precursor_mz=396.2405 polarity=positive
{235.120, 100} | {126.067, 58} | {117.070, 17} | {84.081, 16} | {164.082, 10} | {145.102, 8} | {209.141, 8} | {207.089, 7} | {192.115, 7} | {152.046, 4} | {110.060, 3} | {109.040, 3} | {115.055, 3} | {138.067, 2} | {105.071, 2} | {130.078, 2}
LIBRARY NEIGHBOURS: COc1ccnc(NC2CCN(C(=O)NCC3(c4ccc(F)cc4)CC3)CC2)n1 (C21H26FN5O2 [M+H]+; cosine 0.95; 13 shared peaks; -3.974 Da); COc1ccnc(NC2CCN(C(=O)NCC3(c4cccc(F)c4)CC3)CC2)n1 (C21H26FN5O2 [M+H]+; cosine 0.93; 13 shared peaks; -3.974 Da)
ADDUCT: [M+H]+
NEUTRAL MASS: 395.2321
FORMULA: C22H29N5O2
DIAGNOSTIC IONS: 84.081 = tetrahydropyridinium (piperidine type)
GROUPS: methoxy; urea; benzene ring; piperidine; pyrimidine
NAME: 4-[(4-methoxypyrimidin-2-yl)amino]-N-{[1-(2-methylphenyl)cyclopropyl]methyl}piperidine-1-carboxamide
SMILES: COc1ccnc(NC2CCN(C(=O)NCC3(c4ccccc4C)CC3)CC2)n1
INSTRUMENT: Bruker timsTOF Pro 2
COLLISION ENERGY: 40 eV
CCS: 188.6
